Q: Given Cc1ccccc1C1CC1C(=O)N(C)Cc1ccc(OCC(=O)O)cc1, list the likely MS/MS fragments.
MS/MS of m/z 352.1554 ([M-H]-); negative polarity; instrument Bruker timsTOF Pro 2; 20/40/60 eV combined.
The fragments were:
131.0865	68	C10H11-
188.1084	999	C12H14NO-
294.1513	142	C19H20NO2-
352.1566	258	C21H22NO4-
Ion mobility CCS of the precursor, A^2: 185.9
